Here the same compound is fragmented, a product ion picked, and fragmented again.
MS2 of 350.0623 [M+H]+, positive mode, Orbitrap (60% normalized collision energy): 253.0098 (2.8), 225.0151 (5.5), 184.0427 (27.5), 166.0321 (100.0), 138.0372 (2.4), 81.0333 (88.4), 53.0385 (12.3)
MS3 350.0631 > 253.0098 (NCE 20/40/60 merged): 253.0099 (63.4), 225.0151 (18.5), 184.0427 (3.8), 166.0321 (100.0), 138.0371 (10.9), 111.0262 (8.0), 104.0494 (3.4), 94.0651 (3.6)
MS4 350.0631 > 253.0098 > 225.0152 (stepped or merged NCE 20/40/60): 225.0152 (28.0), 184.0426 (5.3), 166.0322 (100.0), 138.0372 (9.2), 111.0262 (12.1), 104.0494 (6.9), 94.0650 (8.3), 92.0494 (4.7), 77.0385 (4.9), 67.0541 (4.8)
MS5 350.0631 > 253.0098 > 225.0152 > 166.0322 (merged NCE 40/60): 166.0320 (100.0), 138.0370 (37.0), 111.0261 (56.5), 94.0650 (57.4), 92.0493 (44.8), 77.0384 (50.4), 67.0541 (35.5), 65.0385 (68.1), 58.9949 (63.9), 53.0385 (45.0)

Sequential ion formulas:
C15H16N3O3S2+ -(C5H7NO)-> C10H9N2O2S2+ -(CO)-> C9H9N2OS2+ -(CHNS)-> C8H8NOS+
{"formula": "C15H15N3O3S2", "smiles": "Cc1sc2nc(SCC(=O)NCc3ccco3)[nH]c(=O)c2c1C"}
